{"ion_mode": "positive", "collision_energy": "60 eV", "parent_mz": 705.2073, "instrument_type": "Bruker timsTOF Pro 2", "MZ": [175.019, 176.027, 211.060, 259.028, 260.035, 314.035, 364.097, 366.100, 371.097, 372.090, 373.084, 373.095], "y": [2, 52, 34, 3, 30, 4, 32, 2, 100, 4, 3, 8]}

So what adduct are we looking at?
[2M+Na]+
Monoisotopic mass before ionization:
341.1086
Looking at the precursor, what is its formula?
C38H38N2NaO6S2+
What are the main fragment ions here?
260.035 C11H11NNaO3S+; 176.027 C8H9NaOS+
Which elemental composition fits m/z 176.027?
C8H9NaOS+
Formula:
C19H19NO3S
What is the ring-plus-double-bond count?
11
Detected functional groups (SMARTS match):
methoxy; benzene ring
Compound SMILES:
COc1ccc(-c2nc(CS(=O)CCc3ccccc3)co2)cc1
